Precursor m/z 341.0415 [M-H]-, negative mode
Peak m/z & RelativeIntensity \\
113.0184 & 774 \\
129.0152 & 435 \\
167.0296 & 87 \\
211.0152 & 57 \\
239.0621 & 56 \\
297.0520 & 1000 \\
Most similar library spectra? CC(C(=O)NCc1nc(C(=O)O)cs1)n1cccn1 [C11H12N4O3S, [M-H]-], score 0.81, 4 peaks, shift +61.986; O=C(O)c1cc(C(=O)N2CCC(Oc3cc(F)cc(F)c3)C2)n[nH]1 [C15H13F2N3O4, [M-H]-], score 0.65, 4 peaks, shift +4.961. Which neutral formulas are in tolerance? C14H12F2N2O4S (+0.6 ppm), C10H16Cl2N4O5 (-2.9 ppm), C19H12ClFO3 (+8.4 ppm); 126 CHNOPSFCl formulas within 10 ppm. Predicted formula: C14H12F2N2O4S. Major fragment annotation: 297.0520 C13H11F2N2O2S-; 129.0152 C6H3F2O-; 113.0184 C4H5N2S-. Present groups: carboxylic acid; amide; benzene ring; thiazole; aryl fluoride. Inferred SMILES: C(C)(Oc1ccc(F)c(F)c1)C(=O)NCc1nc(C(=O)O)cs1. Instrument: Bruker timsTOF Pro 2. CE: 20 eV. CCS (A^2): 180.0.
